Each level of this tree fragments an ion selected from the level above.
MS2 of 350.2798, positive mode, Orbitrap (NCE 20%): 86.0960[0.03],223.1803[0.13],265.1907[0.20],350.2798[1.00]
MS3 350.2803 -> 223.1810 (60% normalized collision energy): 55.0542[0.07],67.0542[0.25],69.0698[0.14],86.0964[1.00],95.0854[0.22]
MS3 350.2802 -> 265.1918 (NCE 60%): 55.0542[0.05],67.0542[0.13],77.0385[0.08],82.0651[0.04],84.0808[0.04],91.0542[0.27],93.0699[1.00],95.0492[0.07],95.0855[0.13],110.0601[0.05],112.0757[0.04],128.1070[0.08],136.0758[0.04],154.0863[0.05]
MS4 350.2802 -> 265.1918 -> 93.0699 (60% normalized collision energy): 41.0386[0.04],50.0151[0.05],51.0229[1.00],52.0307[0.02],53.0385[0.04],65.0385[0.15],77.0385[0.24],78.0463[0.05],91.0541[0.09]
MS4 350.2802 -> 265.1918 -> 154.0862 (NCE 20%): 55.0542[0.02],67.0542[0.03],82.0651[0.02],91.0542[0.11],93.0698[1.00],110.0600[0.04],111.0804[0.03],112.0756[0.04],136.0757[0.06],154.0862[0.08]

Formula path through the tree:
C20H36N3O2+ -(C7H13NO)-> C13H23N2O+
C20H36N3O2+ -(C5H11N)-> C15H25N2O2+ -(C8H16N2O2)-> C7H9+
C20H36N3O2+ -(C5H11N)-> C15H25N2O2+ -(C7H13N)-> C8H12NO2+
1. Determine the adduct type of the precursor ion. [M+H]+
2. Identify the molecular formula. C20H35N3O2
3. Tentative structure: O=C(NCC1(N2CCCCC2)CCCCC1)N1C2CCC1CC(O)C2
